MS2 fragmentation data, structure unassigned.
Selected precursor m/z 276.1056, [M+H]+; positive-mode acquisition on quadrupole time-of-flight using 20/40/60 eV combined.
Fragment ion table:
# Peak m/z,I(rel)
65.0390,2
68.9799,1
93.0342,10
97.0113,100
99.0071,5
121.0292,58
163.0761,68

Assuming [M+H]+, what neutral mass results? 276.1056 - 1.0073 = 275.0983 Da.
Formula: C15H17NO2S, +1.2 ppm, RDBE 8 (one of 25 candidates at 10 ppm).
What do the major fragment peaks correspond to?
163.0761 C10H11O2+, loss of C5H7NS
121.0292 C7H5O2+, loss of C8H13NS
97.0113 C5H5S+, loss of C10H13NO2
93.0342 C6H5O+, loss of C9H13NOS
Fragment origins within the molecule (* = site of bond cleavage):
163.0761 *C(=O)c1ccc(OC(C)C)cc1
121.0292 *Oc1ccc(C(*)=O)cc1
97.0113 *Cc1cccs1
93.0342 *Oc1ccc(*)cc1
Our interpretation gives 4-(propan-2-yloxy)-N-[(thiophen-2-yl)methyl]benzamide (C15H17NO2S): CC(C)Oc1ccc(C(=O)NCc2cccs2)cc1
